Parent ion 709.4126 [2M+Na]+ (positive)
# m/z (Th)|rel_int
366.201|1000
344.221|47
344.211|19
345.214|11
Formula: C17H25N7O
Fragments: 366.201 C17H25N7NaO+
Instrument: Bruker timsTOF Pro 2
Collision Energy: 20 eV
Ccs: 277.1
